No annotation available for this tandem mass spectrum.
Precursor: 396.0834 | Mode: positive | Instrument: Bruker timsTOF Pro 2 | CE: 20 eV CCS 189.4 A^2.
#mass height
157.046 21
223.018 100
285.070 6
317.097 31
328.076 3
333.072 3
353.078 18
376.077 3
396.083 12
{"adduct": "[M+H]+", "formula": "C17H15F2N3O4S", "smiles": "CS(=O)(=O)c1nc(C(=O)NCc2cccc(OC(F)F)c2)c2ccccn12"}
